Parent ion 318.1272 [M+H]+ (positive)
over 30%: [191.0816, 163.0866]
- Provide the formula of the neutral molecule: C16H19N3O2S
- Peak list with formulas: 191.0816 C10H11N2O2+, 163.0866 C9H11N2O+
- Putative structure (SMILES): n1(C(C)C(=O)NCCc2cccs2)nc(C2CC2)ccc1=O
- Instrument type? Orbitrap ID-X
- Which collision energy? 20% (normalized)
